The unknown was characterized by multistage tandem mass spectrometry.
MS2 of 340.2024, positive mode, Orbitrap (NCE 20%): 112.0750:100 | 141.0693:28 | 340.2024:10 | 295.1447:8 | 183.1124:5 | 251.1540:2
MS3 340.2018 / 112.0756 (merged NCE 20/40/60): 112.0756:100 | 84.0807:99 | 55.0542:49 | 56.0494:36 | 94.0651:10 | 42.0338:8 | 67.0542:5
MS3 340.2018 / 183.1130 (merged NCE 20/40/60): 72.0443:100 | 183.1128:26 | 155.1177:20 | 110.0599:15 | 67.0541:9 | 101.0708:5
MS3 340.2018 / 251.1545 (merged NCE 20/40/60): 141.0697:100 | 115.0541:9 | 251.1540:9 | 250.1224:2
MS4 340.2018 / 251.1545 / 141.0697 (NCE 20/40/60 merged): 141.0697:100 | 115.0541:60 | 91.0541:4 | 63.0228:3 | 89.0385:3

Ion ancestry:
C20H26N3O2+, minus C14H16N2O gives C6H10NO+
C20H26N3O2+, minus C11H11N gives C9H15N2O2+
C20H26N3O2+, minus C3H7NO2 gives C17H19N2+, minus C6H10N2 gives C11H9+
Ion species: [M+H]+. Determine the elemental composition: C20H25N3O2. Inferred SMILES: CN(C)C(=O)N1CCC(C(=O)NCc2cccc3ccccc23)CC1.
